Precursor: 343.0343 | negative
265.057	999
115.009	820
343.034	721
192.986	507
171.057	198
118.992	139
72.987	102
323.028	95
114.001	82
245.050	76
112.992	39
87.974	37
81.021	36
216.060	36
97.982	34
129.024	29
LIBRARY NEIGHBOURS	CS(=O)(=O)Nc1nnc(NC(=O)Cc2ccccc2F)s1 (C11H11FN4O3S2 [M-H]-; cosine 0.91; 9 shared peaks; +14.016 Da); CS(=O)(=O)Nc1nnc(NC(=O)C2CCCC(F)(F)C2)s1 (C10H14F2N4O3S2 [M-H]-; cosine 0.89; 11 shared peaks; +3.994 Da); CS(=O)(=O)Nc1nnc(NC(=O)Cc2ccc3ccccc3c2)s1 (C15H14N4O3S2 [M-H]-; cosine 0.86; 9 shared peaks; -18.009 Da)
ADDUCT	[M-H]-
FORMULA	C12H13FN4O3S2
FRAGMENTS	323.028 C12H11N4O3S2-; 265.057 C11H10FN4OS-; 245.050 C11H9N4OS-; 216.060 C11H10N3S-; 192.986 C3H5N4O2S2-; 115.009 C2H3N4S-; 112.992 C2HN4S-; 97.982 C2N3S-
SMILES	CC(C(=O)Nc1nnc(NS(C)(=O)=O)s1)c1ccccc1F
NAME	2-(2-fluorophenyl)-N-(5-methanesulfonamido-1,3,4-thiadiazol-2-yl)propanamide
INSTRUMENT	Bruker timsTOF Pro 2
COLLISION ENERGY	20/40/60 eV combined
CCS	179.4
